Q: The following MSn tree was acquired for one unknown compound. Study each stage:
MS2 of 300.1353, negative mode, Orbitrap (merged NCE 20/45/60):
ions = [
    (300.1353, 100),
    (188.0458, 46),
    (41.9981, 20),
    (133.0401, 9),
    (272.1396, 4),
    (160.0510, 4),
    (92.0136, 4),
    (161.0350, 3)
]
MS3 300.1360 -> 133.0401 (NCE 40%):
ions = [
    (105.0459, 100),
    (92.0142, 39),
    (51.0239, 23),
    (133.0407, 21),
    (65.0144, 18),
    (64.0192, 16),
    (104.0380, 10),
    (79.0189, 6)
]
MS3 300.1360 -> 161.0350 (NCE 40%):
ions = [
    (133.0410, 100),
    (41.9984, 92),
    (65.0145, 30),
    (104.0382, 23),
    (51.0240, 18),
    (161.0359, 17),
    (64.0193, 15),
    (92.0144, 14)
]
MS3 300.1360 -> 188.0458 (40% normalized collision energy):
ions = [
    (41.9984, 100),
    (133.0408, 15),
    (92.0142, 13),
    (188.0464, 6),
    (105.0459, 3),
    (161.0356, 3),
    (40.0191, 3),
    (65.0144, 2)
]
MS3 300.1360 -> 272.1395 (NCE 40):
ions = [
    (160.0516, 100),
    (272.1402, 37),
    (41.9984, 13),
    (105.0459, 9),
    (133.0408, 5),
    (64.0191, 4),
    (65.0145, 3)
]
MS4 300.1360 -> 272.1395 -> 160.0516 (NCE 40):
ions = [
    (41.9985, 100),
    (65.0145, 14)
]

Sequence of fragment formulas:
C16H18N3O3- -(C9H13NO2)-> C7H5N2O-
C16H18N3O3- -(C8H13NO)-> C8H5N2O2-
C16H18N3O3- -(C7H12O)-> C9H6N3O2-
C16H18N3O3- -(CO)-> C15H18N3O2- -(C7H12O)-> C8H6N3O-
Question: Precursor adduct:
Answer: [M-H]-
Question: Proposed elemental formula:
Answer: C16H19N3O3
Question: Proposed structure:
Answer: n1[nH]c(C(=O)N2CC(C3CCOCC3)C2)cc1-c1ccoc1
